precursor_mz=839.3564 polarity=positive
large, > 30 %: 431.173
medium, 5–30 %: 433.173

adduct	[2M+Na]+
formula	C19H28N4O4S
instrument	Bruker timsTOF Pro 2
collision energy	stepped 20/40/60 eV
ccs	283.3
